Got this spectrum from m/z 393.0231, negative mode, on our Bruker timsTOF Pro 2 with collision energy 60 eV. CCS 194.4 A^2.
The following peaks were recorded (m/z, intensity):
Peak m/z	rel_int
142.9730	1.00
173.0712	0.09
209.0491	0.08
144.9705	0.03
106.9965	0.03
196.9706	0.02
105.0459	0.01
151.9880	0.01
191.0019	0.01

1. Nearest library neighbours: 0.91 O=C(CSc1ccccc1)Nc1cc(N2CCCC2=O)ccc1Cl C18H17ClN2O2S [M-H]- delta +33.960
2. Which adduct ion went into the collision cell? [M-H]-
3. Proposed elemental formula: C18H16Cl2N2O2S
4. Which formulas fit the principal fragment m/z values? 209.0491 C10H10ClN2O-, 173.0712 C10H9N2O-, 142.9730 C6H4ClS-
5. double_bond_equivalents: 11
6. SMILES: O=C(CSc1ccccc1Cl)Nc1cc(N2CCCC2=O)ccc1Cl
